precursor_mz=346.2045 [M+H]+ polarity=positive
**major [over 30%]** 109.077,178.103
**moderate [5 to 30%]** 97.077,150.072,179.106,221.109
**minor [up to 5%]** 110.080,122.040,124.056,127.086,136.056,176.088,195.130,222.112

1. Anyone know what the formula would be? C18H24FN5O
2. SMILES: c1(C)[nH]nc(C)c1CNC(=O)NC1CCCN(c2ccccc2F)C1
3. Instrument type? Bruker timsTOF Pro 2
4. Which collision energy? 40 eV
5. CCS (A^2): 181.2
